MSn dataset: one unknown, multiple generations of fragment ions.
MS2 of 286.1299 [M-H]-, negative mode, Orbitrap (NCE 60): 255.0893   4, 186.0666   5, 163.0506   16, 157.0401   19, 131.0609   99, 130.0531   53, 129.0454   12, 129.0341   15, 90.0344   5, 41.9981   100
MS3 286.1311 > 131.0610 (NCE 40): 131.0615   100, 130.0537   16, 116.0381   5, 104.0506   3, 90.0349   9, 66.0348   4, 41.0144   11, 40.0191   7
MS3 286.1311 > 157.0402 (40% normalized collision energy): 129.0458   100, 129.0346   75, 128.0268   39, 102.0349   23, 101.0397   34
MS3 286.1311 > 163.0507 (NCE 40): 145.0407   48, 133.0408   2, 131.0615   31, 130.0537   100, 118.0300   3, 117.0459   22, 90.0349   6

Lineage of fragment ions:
C14H16N5O2- -(C6H9N3O2)-> C8H7N2-
C14H16N5O2- -(C5H11N3O)-> C9H5N2O-
Question: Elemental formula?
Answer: C14H17N5O2
Question: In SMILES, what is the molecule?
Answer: CNC(=O)NC1CN(C(=O)Cc2ccc3cn[nH]c3c2)C1
